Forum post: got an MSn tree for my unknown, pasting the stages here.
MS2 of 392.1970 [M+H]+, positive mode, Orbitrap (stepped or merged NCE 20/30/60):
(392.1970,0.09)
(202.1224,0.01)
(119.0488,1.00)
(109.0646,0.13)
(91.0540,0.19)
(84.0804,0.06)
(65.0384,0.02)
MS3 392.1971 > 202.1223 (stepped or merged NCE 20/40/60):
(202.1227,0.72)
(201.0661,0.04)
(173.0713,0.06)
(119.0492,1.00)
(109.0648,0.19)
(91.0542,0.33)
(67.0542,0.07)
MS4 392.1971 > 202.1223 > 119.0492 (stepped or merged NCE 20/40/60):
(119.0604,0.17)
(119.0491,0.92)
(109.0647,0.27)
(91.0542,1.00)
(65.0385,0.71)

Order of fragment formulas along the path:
C23H26N3O3+ -(C10H10N2O2)-> C13H16NO+ -(C5H9N)-> C8H7O+
Question: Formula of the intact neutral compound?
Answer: C23H25N3O3
Question: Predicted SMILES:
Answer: Cc1ccc(C(=O)N2CCC(NC(=O)Cc3ccc4c(c3)NC(=O)C4)CC2)cc1
